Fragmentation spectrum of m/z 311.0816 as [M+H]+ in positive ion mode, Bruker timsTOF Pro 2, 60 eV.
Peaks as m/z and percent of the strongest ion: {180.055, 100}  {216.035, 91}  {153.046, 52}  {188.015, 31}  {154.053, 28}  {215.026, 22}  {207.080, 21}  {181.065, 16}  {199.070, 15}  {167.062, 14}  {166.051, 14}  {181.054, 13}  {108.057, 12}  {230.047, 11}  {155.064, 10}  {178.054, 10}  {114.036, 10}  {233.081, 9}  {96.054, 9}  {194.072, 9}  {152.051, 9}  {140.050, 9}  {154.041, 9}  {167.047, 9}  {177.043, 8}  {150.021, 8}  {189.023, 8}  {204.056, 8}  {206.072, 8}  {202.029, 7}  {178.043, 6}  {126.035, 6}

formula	C15H11ClN6
smiles	N#Cc1cnc2c(Cl)cccc2c1N1CCn2ncnc2C1
